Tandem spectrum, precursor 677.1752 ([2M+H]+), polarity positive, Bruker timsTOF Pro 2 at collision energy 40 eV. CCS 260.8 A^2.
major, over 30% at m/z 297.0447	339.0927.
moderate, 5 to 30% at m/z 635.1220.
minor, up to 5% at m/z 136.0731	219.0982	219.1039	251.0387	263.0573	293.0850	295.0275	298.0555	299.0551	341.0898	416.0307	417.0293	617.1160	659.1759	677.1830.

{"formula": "C17H14N4O2S", "smiles": "CC(C)n1ncc2c(C(=O)O)cc(C=Cc3cc(C#N)cs3)nc21"}
